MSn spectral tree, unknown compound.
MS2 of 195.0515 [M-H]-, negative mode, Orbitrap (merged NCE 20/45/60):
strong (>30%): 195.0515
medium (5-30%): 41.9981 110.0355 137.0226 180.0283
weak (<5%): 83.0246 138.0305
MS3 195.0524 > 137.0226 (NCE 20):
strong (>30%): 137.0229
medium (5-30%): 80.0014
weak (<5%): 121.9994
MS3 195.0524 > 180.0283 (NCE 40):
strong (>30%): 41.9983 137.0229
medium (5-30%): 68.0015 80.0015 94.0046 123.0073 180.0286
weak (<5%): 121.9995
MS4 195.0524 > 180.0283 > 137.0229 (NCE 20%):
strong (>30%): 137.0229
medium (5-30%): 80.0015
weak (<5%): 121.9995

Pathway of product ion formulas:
C7H7N4O3- -(CH3)-> C6H4N4O3- -(CHNO)-> C5H3N3O2-
- Write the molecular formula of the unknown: C7H8N4O3
- Compound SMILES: Cn1c(=O)c2[nH]c(=O)[nH]c2n(C)c1=O
- Name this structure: 1,3-Dimethyluric acid
